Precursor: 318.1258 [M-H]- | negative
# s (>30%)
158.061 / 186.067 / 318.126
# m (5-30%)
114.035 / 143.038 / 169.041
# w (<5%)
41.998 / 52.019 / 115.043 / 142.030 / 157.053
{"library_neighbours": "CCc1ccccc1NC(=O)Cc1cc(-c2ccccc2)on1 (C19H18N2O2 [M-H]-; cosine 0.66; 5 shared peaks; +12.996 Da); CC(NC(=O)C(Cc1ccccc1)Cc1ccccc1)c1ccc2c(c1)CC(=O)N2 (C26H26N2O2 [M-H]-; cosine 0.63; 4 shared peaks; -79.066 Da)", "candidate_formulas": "C14H20F3N3S (+0.2 ppm), C12H17N9S (+1.0 ppm), C12H22F4NO2P (+2.0 ppm), C10H19FN7O2P (+2.8 ppm), C19H17N3O2 (+3.1 ppm); 21 CHNOPSFCl formulas within 5 ppm", "formula": "C19H17N3O2", "fragments": "186.067 C10H8N3O-, 169.041 C10H5N2O-, 158.061 C10H8NO-, 143.038 C9H5NO-, 115.043 C8H5N-, 114.035 C8H4N-", "smiles": "O=C(CCc1ccccc1)NN=Cc1ccc2cccc(O)c2n1", "name": "N'-((8-Hydroxy-2-quinolinyl)methylene)-3-phenylpropanohydrazide", "instrument": "Orbitrap ID-X, MSn scans merged into one pseudo-MS2", "collision_energy": "stepped or merged NCE 20/40/45/60"}
